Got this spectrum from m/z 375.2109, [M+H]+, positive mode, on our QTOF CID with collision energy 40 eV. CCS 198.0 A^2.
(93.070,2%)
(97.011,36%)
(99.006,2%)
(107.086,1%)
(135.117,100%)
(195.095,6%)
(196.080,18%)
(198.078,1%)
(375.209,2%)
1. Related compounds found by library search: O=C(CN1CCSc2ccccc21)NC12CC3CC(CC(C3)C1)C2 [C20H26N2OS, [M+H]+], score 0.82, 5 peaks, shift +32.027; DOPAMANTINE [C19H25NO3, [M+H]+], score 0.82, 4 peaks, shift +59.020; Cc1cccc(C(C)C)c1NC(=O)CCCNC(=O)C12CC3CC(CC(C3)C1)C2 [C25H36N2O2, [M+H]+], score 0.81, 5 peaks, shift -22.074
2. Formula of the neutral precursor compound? C21H30N2O2S
3. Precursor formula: C21H31N2O2S+
4. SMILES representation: C12CC3CC(C1)CC(C(=O)NCCCC(=O)N(C)Cc1ccsc1)(C2)C3
